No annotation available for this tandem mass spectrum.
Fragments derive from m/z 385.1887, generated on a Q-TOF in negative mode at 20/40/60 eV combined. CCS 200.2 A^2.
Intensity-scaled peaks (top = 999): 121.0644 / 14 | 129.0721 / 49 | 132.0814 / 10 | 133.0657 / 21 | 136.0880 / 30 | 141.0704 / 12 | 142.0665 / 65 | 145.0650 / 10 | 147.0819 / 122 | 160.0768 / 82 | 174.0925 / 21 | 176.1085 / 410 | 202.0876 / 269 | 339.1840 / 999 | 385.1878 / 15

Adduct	[M+HCOO]-
Neutral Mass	340.1899
Precursor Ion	C20H25N4O4-
Fragments	339.1840 C19H23N4O2-; 202.0876 C12H12NO2-; 176.1085 C11H14NO-
Neutral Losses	CH2O2 (formic acid from the adduct) to 339.1840
Formula	C19H24N4O2
Rdbe	10
Groups	alcohol; urea; benzene ring; pyrazole
Smiles	Cn1cc(NC(=O)NCC2(c3ccccc3)CC(O)C2)c(C2CC2)n1
